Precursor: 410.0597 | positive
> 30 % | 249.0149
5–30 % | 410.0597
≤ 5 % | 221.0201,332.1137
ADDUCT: [M+H]+
CANDIDATE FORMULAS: C18H14F3N3OS2 (-1.5 ppm), C23H9ClFN5 (-1.5 ppm), C13H9F6N7S (-4.9 ppm); 115 CHNOPSFCl formulas within 5 ppm
FORMULA: C18H14F3N3OS2
FRAGMENTS: 249.0149 C11H9N2OS2+
SMILES: O=C(CSc1ncnc2sc3c(c12)CCC3)Nc1cccc(C(F)(F)F)c1
INSTRUMENT: Orbitrap ID-X
COLLISION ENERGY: 20% (normalized)
